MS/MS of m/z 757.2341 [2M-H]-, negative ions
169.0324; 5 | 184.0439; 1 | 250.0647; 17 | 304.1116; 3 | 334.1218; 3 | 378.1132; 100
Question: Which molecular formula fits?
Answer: C17H21N3O5S
Question: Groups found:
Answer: carboxylic acid, sulfonamide, benzene ring, pyrazole
Question: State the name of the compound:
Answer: 2-ethyl-5-{[1-(oxan-4-yl)-1H-pyrazol-3-yl]sulfamoyl}benzoic acid
Question: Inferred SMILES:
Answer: CCc1ccc(S(=O)(=O)Nc2ccn(C3CCOCC3)n2)cc1C(=O)O
Question: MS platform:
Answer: Bruker timsTOF Pro 2
Question: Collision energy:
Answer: 40 eV
Question: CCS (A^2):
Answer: 254.5
